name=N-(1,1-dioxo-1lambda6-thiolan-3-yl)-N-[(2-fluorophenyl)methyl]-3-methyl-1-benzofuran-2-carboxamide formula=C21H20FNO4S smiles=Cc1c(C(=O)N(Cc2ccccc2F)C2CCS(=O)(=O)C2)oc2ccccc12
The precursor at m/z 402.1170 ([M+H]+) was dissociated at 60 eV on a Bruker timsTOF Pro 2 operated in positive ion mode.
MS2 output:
109.045; 100 / 159.045; 54 / 103.055; 22 / 83.030; 8 / 77.039; 5 / 131.050; 4 / 115.055; 3
CCS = 191.1
